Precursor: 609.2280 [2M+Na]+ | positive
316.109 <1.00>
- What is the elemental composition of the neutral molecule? C14H19N3O2S
- Formula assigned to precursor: C28H38N6NaO4S2+
- Double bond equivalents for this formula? 7
- MS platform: Bruker timsTOF Pro 2
- Which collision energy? 20 eV
- Collision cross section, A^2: 239.4
